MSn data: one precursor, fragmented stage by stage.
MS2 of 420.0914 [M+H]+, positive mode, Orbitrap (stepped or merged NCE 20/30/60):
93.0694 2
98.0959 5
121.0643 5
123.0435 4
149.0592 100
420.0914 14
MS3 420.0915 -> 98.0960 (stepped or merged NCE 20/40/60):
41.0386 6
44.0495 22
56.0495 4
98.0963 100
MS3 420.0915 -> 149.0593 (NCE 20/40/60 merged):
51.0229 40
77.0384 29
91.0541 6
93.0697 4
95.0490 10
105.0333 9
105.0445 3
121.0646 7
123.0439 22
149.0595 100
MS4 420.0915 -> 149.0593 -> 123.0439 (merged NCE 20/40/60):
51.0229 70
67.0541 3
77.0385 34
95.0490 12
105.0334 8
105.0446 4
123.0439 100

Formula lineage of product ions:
C19H23BrN3O3+ -(C13H11BrN2O3)-> C6H12N+
C19H23BrN3O3+ -(C10H14BrN3O)-> C9H9O2+ -(C2H2)-> C7H7O2+
Question: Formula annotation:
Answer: C19H22BrN3O3
Question: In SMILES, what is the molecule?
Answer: Brc1cnc(OCC2CCCN(Cc3ccc4c(c3)OCCO4)C2)nc1
